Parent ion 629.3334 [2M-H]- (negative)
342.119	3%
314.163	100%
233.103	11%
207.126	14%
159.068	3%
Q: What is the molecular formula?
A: C16H21N5O2
Q: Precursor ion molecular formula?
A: C32H41N10O4-
Q: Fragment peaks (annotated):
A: 314.163 C16H20N5O2-, 233.103 C11H13N4O2-, 207.126 C10H15N4O-, 159.068 C8H7N4-
Q: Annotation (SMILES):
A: Cc1c[nH]cc1C(=O)NCC1CCC(c2nc(C3CC3)n[nH]2)O1
Q: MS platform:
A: Bruker timsTOF Pro 2
Q: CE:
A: 20/40/60 eV combined
Q: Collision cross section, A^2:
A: 244.5
